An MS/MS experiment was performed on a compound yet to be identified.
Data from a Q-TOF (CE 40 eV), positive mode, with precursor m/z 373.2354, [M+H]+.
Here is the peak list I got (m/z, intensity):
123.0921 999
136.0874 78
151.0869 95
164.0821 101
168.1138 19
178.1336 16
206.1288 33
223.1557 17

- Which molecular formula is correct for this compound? C19H28N6O2
- Canonical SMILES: c1(CC(=O)NC2CCC(=O)NC2c2ccnn2C(C)C)c(C)nn(C)c1C
